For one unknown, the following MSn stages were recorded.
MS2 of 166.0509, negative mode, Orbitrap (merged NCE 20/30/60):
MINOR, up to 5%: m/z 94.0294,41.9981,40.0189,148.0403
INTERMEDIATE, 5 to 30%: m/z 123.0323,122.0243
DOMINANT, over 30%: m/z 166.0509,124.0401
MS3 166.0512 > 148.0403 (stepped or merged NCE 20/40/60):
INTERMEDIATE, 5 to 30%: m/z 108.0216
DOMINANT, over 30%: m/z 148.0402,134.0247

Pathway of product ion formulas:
C8H8NO3- -(H2O)-> C8H6NO2-
{"adduct": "[M-H]-", "formula": "C8H9NO3", "class": "Benzenoids > Benzene and substituted derivatives > Anilides", "smiles": "CC(=O)Nc1ccc(O)c(O)c1", "name": "3-Hydroxyacetaminophen"}
